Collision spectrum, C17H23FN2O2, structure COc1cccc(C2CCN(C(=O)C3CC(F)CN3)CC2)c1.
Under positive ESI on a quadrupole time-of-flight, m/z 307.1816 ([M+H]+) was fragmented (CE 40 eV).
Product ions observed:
M/Z|intensity
88.0567|1.00
192.1390|0.78
84.0819|0.11
68.0509|0.07
